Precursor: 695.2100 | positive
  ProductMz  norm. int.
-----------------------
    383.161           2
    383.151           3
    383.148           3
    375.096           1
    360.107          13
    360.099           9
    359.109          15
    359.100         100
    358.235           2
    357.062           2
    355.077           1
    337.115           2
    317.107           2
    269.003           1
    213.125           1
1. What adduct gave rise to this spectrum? [2M+Na]+
2. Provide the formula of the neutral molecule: C14H19F3N2O2S
3. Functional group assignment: amide, thiazole, trifluoromethyl
4. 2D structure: CC(C)c1ncc(C(=O)N(CC(F)(F)F)C2CCCOC2)s1
5. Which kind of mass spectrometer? Bruker timsTOF Pro 2
6. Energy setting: stepped 20/40/60 eV
7. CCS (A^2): 252.2
